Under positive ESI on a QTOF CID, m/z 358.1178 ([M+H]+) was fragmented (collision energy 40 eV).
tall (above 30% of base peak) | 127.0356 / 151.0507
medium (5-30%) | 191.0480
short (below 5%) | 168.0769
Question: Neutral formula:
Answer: C16H15F4N3O2
Question: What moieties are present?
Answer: amide; benzene ring; pyrazole; trifluoromethyl; aryl fluoride
Question: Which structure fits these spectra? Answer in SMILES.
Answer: O=C(NC(CC(F)(F)F)c1ccc(F)cc1)c1cc2n(n1)CCCO2
Question: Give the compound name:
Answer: N-[3,3,3-trifluoro-1-(4-fluorophenyl)propyl]-5H,6H,7H-pyrazolo[3,2-b][1,3]oxazine-2-carboxamide
